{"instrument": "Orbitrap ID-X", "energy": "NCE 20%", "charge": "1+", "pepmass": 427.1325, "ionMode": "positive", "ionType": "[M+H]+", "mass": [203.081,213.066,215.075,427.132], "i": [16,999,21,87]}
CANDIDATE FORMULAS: C25H19ClN4O (+1.1 ppm), C22H20ClFN4O2 (-1.5 ppm), C19H20F2N2O7 (+3.2 ppm), C16H24F2N2O7S (-4.7 ppm); 122 CHNOPSFCl formulas within 5 ppm
FORMULA: C22H20ClFN4O2
SMILES: c1c(N2CCN(C(=O)Cn3cnc(-c4ccccc4)cc3=O)CC2)ccc(F)c1Cl
